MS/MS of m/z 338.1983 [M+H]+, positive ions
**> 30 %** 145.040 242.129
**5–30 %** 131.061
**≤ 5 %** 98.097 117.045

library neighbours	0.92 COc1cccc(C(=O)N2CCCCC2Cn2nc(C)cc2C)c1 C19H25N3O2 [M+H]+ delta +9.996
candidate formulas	C16H24FN5O2 (-1.1 ppm), C19H23N5O (+2.3 ppm), C15H28FNO6 (+2.8 ppm), C13H25F2N5O3 (-4.5 ppm), C16H27N5OS (-7.7 ppm); 22 CHNOPSFCl formulas within 10 ppm
formula	C19H23N5O
groups	amide; benzene ring; piperidine; imidazole; pyrazole
smiles	Cc1cc(C)n(CC2CCCCN2C(=O)c2ccc3[nH]cnc3c2)n1
instrument	Bruker timsTOF Pro 2
collision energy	40 eV
ccs	185.2
